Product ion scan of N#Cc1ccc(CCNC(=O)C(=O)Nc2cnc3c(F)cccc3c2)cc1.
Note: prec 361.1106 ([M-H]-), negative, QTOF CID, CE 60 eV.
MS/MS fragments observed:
114.034 ... 6; 116.050 ... 4; 134.041 ... 52; 159.036 ... 4; 161.052 ... 100
Collision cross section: 194.3
